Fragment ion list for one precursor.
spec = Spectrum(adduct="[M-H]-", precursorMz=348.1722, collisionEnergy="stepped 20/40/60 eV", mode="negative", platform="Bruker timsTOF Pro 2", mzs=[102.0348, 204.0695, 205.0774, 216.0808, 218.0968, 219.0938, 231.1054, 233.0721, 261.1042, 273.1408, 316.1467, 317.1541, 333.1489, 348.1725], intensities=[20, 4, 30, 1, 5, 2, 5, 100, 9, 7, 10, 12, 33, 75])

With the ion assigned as [M-H]-, the free molecule has mass 348.1722 + 1.0073 = 349.1795.
Candidates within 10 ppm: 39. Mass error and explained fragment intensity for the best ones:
C12H25FN7O2P +1.0 ppm, 94%
C21H23N3O2 +1.3 ppm, 100%
C13H24F5N3O2 +1.7 ppm, 90%
C11H21F2N9O2 +2.4 ppm, 98%
C13H27N5O4S +3.2 ppm, 91%
Since C21H23N3O2 explains more fragment intensity than any rival, it was chosen (+1.3 ppm, RDBE 12).
Peak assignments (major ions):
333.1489 C20H19N3O2-, loss of a methyl radical (CH3)
317.1541 C20H19N3O-, loss of CH3O
316.1467 C20H18N3O-, loss of methanol (CH4O)
233.0721 C15H9N2O-, loss of C6H13NO
205.0774 C14H9N2-, loss of C7H13NO2
Here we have 1-methoxy-N-(2-phenyl-1H-indol-3-yl)piperidine-4-carboxamide, C21H23N3O2, whose SMILES is CON1CCC(C(=O)Nc2c(-c3ccccc3)[nH]c3ccccc23)CC1.
